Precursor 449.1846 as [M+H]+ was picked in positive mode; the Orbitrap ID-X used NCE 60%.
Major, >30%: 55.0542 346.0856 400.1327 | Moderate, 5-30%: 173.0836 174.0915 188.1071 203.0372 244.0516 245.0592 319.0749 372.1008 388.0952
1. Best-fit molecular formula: C24H25ClN6O
2. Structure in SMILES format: COc1cc(N2CCC(N)CC2)ccc1Nc1ncc(Cl)c(-c2c[nH]c3ccccc23)n1
